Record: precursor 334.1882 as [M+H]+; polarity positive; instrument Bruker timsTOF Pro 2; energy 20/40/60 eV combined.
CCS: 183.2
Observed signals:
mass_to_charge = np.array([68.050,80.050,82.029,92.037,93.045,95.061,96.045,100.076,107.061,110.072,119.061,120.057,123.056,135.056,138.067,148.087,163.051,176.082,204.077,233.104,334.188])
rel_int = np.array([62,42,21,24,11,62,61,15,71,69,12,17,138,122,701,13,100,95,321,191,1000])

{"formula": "C16H23N5O3", "smiles": "N1(Cc2cn(C)nc2C(=O)NCc2conc2C)CCC(OC)C1", "name": "4-[(3-methoxypyrrolidin-1-yl)methyl]-1-methyl-N-[(3-methyl-1,2-oxazol-4-yl)methyl]-1H-pyrazole-3-carboxamide"}
